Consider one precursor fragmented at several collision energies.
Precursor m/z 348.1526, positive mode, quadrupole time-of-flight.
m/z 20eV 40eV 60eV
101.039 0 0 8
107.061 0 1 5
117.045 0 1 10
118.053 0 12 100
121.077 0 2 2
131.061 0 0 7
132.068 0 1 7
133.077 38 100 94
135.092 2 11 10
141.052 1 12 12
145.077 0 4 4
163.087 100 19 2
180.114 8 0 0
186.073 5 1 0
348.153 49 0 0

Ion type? [M+H]+. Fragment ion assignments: 163.087 C9H11N2O+, 141.052 C8H7F2+. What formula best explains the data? C18H19F2N3O2. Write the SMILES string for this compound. O=C(CCc1cccc(F)c1F)NC1(c2ncccn2)CCOCC1.
